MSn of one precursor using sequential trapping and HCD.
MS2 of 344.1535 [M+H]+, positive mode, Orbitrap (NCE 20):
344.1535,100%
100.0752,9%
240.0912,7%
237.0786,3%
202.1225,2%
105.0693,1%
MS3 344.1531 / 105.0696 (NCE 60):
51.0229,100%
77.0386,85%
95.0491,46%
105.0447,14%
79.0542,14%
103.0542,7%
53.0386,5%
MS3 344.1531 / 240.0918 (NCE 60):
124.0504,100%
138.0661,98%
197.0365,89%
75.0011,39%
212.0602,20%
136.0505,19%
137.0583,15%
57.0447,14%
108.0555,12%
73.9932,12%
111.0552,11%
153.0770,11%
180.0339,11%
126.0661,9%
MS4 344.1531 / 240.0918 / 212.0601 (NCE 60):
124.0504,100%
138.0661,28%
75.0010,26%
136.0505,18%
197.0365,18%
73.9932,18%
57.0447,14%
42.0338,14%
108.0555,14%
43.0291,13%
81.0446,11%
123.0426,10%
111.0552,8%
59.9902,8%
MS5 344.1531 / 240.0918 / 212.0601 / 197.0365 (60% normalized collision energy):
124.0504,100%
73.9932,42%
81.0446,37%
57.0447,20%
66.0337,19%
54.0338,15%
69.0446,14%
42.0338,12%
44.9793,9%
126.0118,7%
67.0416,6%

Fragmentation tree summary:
C17H22N5OS+, minus C9H13N5OS gives C8H9+
C17H22N5OS+, minus C8H8 gives C9H14N5OS+, minus C2H4 gives C7H10N5OS+, minus CH3 gives C6H7N5OS+
{"formula": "C17H21N5OS", "smiles": "c1cccc(CCSc2nnc(-c3cn(C)nc3OC)n2CC)c1"}
